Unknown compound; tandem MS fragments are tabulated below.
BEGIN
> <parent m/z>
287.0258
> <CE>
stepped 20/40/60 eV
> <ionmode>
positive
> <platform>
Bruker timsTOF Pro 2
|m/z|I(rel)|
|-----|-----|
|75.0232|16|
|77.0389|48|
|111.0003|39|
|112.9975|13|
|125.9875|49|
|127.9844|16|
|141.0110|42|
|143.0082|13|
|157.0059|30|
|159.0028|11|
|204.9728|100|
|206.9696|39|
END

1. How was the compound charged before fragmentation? [M+H]+
2. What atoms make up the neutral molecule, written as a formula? C11H11ClN2O3S
3. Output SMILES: COc1cc(S(=O)(=O)n2ccc(C)n2)ccc1Cl
